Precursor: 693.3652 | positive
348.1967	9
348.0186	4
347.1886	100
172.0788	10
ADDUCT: [2M+H]+
NEUTRAL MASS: 346.1794
FORMULA: C21H22N4O
SMILES: Cn1cnc2c(C(=O)N3c4ccccc4C4(C)CCCCC34)ccnc21
INSTRUMENT: Bruker timsTOF Pro 2
COLLISION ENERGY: 40 eV
CCS: 245.1
